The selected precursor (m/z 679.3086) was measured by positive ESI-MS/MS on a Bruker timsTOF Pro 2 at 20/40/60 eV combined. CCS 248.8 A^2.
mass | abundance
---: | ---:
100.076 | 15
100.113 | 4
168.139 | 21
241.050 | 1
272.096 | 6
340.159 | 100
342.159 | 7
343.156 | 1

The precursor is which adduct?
[2M+H]+
Monoisotopic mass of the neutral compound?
339.1504
Chemical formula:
C17H25NO4S
What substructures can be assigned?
amide; sulfone; benzene ring
Elucidated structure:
CN(C(=O)CCCOc1ccc(S(C)(=O)=O)cc1)C1CCCC1
Give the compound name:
N-cyclopentyl-4-(4-methanesulfonylphenoxy)-N-methylbutanamide
